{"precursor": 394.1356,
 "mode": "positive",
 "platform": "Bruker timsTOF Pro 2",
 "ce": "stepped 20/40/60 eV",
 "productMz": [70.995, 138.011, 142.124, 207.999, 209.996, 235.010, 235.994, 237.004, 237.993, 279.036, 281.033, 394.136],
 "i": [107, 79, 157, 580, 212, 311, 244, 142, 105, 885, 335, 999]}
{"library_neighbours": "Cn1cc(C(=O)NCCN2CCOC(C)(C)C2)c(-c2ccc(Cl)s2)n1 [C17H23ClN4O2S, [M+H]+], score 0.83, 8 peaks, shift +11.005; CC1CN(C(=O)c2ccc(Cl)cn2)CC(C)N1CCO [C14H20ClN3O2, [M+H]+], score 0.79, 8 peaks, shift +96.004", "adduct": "[M+H]+", "formula": "C19H24ClN3O2S", "fragments": "279.036 C13H12ClN2OS+, 235.994 C11H7ClNOS+, 235.010 C11H8ClN2S+, 207.999 C10H7ClNS+, 142.124 C8H16NO+", "smiles": "O=C(Cc1csc(-c2ccccc2Cl)n1)NCCN1CCC(CO)CC1"}
